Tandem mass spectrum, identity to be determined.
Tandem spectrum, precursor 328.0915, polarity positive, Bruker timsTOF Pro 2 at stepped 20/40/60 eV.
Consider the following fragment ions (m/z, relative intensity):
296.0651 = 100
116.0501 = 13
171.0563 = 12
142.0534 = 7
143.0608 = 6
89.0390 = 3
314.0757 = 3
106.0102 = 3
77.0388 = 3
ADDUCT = [M+H]+
NEUTRAL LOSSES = CH4O (methanol) to 296.0651
FORMULA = C14H12F3N3O3
SMILES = COC(=O)c1cc(C(=O)NCC(F)(F)F)n(-c2ccccc2)n1
